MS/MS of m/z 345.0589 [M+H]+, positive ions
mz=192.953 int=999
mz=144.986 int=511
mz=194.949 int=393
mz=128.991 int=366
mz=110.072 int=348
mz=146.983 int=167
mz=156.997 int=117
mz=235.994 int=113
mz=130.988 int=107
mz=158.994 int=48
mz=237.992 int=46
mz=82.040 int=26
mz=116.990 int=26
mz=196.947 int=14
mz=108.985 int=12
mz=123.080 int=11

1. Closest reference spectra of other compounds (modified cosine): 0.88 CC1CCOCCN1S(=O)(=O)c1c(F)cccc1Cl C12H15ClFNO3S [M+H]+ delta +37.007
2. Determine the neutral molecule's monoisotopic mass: 344.0510
3. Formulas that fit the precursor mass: C10H9FN6O7 (-0.1 ppm), C10H17FN2O6S2 (+1.2 ppm), C13H14ClFN4O2S (+1.8 ppm), C12H17N4O2PS2 (-4.2 ppm); 126 CHNOPSFCl formulas within 10 ppm
4. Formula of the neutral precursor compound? C13H14ClFN4O2S
5. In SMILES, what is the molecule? O=S(=O)(NCCn1cnnc1C1CC1)c1c(F)cccc1Cl
6. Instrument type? Bruker timsTOF Pro 2
7. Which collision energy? 40 eV
8. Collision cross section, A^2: 169.8
